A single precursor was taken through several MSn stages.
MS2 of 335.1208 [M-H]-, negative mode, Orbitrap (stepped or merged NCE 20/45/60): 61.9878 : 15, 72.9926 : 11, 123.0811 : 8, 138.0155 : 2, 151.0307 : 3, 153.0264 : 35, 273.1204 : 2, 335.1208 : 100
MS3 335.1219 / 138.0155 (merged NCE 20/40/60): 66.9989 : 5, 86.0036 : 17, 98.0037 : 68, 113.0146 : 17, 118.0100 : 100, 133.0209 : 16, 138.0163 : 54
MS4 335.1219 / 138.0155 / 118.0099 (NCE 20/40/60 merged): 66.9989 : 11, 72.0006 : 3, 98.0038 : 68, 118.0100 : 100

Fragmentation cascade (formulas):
C17H17F2N2O3-, minus C10H15NO3 gives C7H2F2N-, minus FH gives C7HFN-
Which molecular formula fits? C17H18F2N2O3. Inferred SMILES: N#Cc1cc(F)c(N2CCC(C3CCC(C(=O)O)O3)CC2)c(F)c1.
